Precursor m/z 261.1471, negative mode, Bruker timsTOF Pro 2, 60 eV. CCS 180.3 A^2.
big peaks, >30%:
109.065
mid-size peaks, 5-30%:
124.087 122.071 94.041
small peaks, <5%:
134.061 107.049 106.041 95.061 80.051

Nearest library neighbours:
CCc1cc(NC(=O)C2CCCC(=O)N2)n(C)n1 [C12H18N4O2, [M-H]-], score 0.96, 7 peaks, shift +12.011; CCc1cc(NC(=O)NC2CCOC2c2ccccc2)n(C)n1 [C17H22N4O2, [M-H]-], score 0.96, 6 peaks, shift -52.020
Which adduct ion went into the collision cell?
[M-H]-
Monoisotopic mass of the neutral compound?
262.1542
Formula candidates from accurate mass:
C12H18N6O (+0.6 ppm), C9H19FN6O2 (-3.7 ppm), C7H18F4N6 (+5.6 ppm); 12 CHNOPSFCl formulas within 10 ppm
Which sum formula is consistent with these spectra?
C12H18N6O
Composition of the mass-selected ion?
C12H17N6O-
Fragmentation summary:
124.087 C6H10N3-, 122.071 C6H8N3-, 95.061 C5H7N2-, 94.041 C4H4N3-
Structure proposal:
CCc1cc(NC(=O)NCc2c[nH]nc2C)n(C)n1
